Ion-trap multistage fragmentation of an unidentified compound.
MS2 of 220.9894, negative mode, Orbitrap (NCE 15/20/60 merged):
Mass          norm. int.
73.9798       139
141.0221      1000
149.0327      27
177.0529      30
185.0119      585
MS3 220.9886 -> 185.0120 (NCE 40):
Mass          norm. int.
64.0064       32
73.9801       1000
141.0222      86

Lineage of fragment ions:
C7H7Cl2N2O2- -(ClH)-> C7H6ClN2O2-
Adduct: [M+Cl]-
Formula: C7H7ClN2O2
Smiles: O=C(O)c1n[nH]c(C2CC2)c1Cl
